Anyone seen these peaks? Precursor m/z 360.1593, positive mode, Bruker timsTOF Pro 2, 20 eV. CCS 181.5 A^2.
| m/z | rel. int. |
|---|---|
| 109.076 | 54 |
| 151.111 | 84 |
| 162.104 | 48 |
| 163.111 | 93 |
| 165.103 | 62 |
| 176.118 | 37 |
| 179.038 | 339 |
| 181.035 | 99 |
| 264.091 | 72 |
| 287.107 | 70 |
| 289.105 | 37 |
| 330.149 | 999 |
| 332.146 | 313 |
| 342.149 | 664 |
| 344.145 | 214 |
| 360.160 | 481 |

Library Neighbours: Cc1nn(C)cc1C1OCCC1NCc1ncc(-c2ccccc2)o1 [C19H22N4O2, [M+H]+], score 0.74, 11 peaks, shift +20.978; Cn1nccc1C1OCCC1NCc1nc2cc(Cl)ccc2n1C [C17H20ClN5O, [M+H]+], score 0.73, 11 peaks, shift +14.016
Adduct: [M+H]+
Neutral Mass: 359.1513
Candidate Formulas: C15H23ClFN5O2 (-1.1 ppm), C18H22ClN5O (+2.0 ppm), C10H20F3N7O4 (-2.4 ppm), C18H27F2NS2 (-9.1 ppm); 67 CHNOPSFCl formulas within 10 ppm
Formula: C18H22ClN5O
Precursor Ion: C18H23ClN5O+
Fragments: 342.149 C18H21ClN5+; 330.149 C17H21ClN5+; 179.038 C9H8ClN2+
Smiles: Cc1c(C2OCCC2NCc2nc3cc(Cl)ccc3n2C)cnn1C
